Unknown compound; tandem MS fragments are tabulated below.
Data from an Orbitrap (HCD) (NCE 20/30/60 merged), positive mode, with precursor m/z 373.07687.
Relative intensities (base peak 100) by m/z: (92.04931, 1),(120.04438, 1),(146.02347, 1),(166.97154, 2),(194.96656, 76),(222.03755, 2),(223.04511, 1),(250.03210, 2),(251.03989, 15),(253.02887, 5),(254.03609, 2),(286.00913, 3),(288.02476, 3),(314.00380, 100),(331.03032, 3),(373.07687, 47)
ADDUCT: [M+H]+
FORMULA: C19H17ClN2O2S
SMILES: CC(C)NC(=O)c1cccc(NC(=O)c2sc3ccccc3c2Cl)c1
